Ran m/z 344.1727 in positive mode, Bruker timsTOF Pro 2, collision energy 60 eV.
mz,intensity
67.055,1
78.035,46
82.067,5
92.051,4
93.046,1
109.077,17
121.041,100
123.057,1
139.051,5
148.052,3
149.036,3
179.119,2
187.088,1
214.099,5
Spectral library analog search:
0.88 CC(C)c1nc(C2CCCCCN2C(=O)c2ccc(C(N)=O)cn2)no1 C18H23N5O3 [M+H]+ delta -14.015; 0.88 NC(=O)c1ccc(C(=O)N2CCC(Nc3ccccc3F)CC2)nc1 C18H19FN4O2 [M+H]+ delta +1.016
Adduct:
[M+H]+
Formula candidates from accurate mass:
C17H21N5O3 (+2.9 ppm), C14H25ClF3N3O (+4.7 ppm), C10H26N5O6P (+9.8 ppm); 42 CHNOPSFCl formulas within 10 ppm
Molecular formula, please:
C17H21N5O3
What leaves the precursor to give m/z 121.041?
C11H17N3O2
Structure, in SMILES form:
CC(C)c1nc(C2(NC(=O)c3ccc(C(N)=O)cn3)CCCC2)no1
Name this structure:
N2-{1-[5-(propan-2-yl)-1,2,4-oxadiazol-3-yl]cyclopentyl}pyridine-2,5-dicarboxamide
